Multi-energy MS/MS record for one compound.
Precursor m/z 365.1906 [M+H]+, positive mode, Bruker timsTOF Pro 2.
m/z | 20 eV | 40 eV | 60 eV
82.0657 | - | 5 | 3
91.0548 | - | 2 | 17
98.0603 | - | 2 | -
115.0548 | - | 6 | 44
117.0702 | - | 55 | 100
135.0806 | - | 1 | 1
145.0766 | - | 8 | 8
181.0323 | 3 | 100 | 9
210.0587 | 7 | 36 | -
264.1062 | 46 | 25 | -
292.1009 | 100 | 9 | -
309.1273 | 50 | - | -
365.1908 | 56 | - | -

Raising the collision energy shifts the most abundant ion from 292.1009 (C15H18NO3S+) to 117.0702 (C9H9+).
fragments: 309.1273 C15H21N2O3S+; 292.1009 C15H18NO3S+; 264.1062 C14H18NO2S+; 210.0587 C10H12NO2S+; 181.0323 C9H9O2S+; 117.0702 C9H9+; 115.0548 C9H7+; 91.0548 C7H7+
formula: C19H28N2O3S
smiles: S(=O)(=O)(c1ccc2c(c1)CCC2)N1CCC(C(=O)NC(C)(C)C)CC1
name: N-tert-butyl-1-(2,3-dihydro-1H-indene-5-sulfonyl)piperidine-4-carboxamide
